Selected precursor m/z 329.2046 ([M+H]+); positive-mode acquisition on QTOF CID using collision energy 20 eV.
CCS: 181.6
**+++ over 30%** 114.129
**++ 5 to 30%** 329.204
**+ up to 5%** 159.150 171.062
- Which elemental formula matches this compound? C17H26F2N2O2
- Identify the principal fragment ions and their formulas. 171.062 C9H9F2O+, 114.129 C7H16N+
- Detected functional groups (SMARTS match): amide, secondary amine, benzene ring
- Connectivity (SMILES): CNC(CC(C)(C)C)C(=O)NC(C)c1cccc(OC(F)F)c1
